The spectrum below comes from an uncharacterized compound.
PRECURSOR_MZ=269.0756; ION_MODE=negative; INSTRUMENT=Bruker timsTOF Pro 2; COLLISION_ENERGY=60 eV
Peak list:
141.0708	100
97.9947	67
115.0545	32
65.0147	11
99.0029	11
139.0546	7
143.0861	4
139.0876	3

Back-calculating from [M-H]-, 269.0756 + 1.0073 yields a neutral mass of 270.0829 Da.
10 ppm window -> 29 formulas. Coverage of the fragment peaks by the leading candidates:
C7H16ClFN6S -0.4 ppm, 100%
C15H14N2OS +0.7 ppm, 100%
C13H19O2PS -5.4 ppm, 100%
Both C15H14N2OS and C13H19O2PS annotate the same product ions, yet the formula is C15H14N2OS (+0.7 ppm, RDBE 10).
Fragment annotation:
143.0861 C11H11-, loss of C4H2N2OS
141.0708 C11H9-, loss of C4H4N2OS
139.0546 C11H7-, loss of C4H6N2OS
115.0545 C9H7-, loss of C6H6N2OS
99.0029 C3H3N2S-, loss of C12H10O
97.9947 C3H2N2S-, loss of C12H11O
Putative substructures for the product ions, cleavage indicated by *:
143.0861 *C1CC12CCc1ccccc12
141.0708 *C1CC12CCc1ccccc12
115.0545 *C1(*)CCc2ccccc21
99.0029 *Nc1nccs1
The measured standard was N-(1,3-thiazol-2-yl)-2',3'-dihydrospiro[cyclopropane-1,1'-indene]-3-carboxamide (C15H14N2OS), SMILES n1ccsc1NC(=O)C1CC12CCc1ccccc12.
